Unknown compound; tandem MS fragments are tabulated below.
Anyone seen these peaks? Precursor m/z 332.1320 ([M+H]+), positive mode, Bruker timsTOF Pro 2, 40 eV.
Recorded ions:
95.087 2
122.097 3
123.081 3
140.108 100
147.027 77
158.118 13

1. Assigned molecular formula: C18H21NO3S
2. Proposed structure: O=C(O)CCC1CCCCN1C(=O)Cc1csc2ccccc12
